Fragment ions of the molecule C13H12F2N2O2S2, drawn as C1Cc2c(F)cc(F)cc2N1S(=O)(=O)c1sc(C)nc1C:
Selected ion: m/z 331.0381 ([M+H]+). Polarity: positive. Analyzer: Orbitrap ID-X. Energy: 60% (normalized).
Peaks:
(155.054; 27); (154.046; 61) = C8H6F2N+; (129.024; 9); (114.037; 92) = C5H8NS+; (113.029; 100) = C5H7NS+; (73.010; 55); (72.003; 92); (70.995; 15); (60.003; 11); (58.995; 11); (44.979; 19); (42.034; 55) = C2H4N+
